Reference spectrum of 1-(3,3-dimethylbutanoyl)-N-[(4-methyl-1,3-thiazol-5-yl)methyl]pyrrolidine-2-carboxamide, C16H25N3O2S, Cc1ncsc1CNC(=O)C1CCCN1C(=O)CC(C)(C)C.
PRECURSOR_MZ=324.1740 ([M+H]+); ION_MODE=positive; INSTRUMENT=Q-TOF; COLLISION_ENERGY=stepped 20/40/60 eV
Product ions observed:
mz: [70.0663, 85.0113, 112.0224, 129.0488, 168.1391, 196.1341, 226.1020, 324.1753]
abundance: [0.43, 0.11, 1.00, 0.07, 0.84, 0.93, 0.65, 0.29]
Collision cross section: 175.2
